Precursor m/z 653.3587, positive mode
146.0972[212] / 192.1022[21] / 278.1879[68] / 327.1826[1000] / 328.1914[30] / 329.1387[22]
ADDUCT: [2M+H]+
FORMULA: C18H22N4O2
SMILES: O=C(NC1CC(O)C1n1cccn1)C1(c2cccnc2)CCCC1
INSTRUMENT: Bruker timsTOF Pro 2
COLLISION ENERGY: 20/40/60 eV combined
CCS: 241.2
